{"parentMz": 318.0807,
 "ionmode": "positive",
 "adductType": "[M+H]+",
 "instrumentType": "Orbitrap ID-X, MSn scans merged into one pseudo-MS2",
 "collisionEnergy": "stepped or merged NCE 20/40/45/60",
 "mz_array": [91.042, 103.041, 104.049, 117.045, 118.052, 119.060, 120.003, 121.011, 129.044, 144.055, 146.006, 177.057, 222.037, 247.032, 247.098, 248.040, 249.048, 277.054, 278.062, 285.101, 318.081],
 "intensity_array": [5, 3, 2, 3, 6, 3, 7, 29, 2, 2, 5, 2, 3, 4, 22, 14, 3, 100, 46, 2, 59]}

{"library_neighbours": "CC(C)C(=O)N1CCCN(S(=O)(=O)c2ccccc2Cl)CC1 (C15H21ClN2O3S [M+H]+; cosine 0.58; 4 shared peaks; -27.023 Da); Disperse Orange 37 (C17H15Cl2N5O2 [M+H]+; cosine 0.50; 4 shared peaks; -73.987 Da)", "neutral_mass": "317.0735", "formula": "C17H11N5S", "groups": "nitrile, thioether, benzene ring, pyrimidine", "smiles": "N#CCSc1nc2ccccc2c2nc(-c3ccccc3)nn12"}
